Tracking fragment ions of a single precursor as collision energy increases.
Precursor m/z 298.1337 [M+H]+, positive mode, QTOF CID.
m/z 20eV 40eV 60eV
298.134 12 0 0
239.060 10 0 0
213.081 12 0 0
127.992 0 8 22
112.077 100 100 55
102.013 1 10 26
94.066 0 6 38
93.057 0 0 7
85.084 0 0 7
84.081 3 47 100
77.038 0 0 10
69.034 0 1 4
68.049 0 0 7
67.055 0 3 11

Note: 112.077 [C6H10NO+] is the top peak at low CE, replaced by 84.081 [C5H10N+] once the energy is high.
1. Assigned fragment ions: 239.060 C9H11N4O2S+; 213.081 C8H13N4OS+; 127.992 C3H2N3OS+; 112.077 C6H10NO+; 102.013 C2H4N3S+; 94.066 C6H8N+; 84.081 C5H10N+; 77.038 C6H5+
2. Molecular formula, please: C12H19N5O2S
3. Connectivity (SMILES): CC(C)NC(=O)N1CCC(C(=O)Nc2nncs2)CC1
4. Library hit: N1-(propan-2-yl)-N4-(1,3,4-thiadiazol-2-yl)piperidine-1,4-dicarboxamide
